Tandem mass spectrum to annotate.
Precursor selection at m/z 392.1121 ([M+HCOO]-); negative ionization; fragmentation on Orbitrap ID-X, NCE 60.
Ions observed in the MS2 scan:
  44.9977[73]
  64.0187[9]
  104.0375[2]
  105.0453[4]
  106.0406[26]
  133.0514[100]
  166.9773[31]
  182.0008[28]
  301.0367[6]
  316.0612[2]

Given [M+HCOO]-, one obtains M = 392.1121 - 44.9982 = 347.1139 Da.
Of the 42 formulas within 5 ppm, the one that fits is C16H18ClN5O2 (-2.9 ppm, RDBE 10).
Annotated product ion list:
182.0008 C8H5ClNO2-, loss of C9H14N4O2
133.0514 C6H5N4-, loss of C11H14ClNO4
Fragmentation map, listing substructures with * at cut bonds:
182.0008 *NCc1cc(Cl)c(O*)c(OC)c1
133.0514 *c1ccc2nc(C)nn2n1
The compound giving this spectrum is N-[(3-chloro-4-ethoxy-5-methoxyphenyl)methyl]-2-methyl-[1,2,4]triazolo[1,5-b]pyridazin-6-amine, C16H18ClN5O2, SMILES CCOc1c(Cl)cc(CNc2ccc3nc(C)nn3n2)cc1OC.
